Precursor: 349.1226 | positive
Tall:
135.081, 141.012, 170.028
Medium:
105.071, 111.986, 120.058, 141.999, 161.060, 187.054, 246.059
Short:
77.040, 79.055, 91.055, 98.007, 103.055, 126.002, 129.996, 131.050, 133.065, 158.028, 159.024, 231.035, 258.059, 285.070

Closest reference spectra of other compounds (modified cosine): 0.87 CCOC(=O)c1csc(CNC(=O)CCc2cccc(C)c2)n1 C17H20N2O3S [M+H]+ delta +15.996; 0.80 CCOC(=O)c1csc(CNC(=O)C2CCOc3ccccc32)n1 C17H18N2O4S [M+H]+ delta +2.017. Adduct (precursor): [M+H]+. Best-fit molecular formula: C17H20N2O4S. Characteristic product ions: 91.055 = benzyl/tropylium. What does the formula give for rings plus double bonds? 9. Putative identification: ethyl 2-{[2-(3-methoxy-4-methylphenyl)acetamido]methyl}-1,3-thiazole-4-carboxylate. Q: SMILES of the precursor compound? CCOC(=O)c1csc(CNC(=O)Cc2ccc(C)c(OC)c2)n1. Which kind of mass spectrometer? Bruker timsTOF Pro 2. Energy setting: 40 eV. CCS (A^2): 188.0.
